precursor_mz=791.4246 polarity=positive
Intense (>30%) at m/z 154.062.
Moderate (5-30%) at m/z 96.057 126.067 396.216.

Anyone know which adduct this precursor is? [2M+H]+. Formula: C20H25N7O2. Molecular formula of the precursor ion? C40H51N14O4+. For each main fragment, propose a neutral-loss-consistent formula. 154.062 C6H8N3O2+, 126.067 C5H8N3O+, 96.057 C4H6N3+. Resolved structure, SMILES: Cn1cnnc1COCC(=O)N1Cc2cnn(-c3ccccn3)c2CC(C)(C)C1. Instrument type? Bruker timsTOF Pro 2. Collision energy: 60 eV. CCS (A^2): 263.7.
